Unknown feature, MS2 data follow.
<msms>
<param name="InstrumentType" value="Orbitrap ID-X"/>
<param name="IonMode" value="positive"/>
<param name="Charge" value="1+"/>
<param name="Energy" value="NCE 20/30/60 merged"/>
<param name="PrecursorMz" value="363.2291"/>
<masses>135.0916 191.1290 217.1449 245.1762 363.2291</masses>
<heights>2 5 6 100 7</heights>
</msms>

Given [M+H]+, one obtains M = 363.2291 - 1.0073 = 362.2218 Da.
Candidate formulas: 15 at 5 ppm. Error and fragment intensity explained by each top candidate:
C21H26N6 -0.2 ppm, 100%
C18H27FN6O -3.4 ppm, 100%
C10H29ClF2N10 -4.1 ppm, 94%
Tie-break: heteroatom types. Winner C21H26N6 (-0.2 ppm, RDBE 12); runner-up C18H27FN6O needs more element kinds.
Assigned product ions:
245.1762 C14H21N4+, loss of C7H6N2
217.1449 C12H17N4+, loss of C9H10N2
191.1290 C10H15N4+, loss of C11H12N2
Structural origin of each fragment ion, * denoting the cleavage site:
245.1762 *CC1CCCN1c1cc(N2CCCCC2)ncn1
217.1449 *CCCN(*)c1cc(N2CCCCC2)ncn1
191.1290 *CN(*)c1cc(N2CCCCC2)ncn1
Result: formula C21H26N6, SMILES c1ccc2c(c1)ncn2CC1CCCN1c1cc(N2CCCCC2)ncn1
